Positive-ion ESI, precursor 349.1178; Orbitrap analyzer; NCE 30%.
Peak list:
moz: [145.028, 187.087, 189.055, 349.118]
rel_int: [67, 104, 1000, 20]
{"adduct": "[M+H]+", "neutral_mass": "348.1110", "candidate_formulas": "C17H20ClF3O2 (+0.4 ppm), C20H16N2O4 (-1.4 ppm), C12H18ClFN6O3 (-2.2 ppm), C20H22ClFS (-2.7 ppm); 50 CHNOPSFCl formulas within 5 ppm", "formula": "C20H16N2O4", "class": "Organoheterocyclic compounds / Diazanaphthalenes", "smiles": "Cc1nc2ccccc2c(=O)n1CCOC(=O)c1cc2ccccc2o1"}
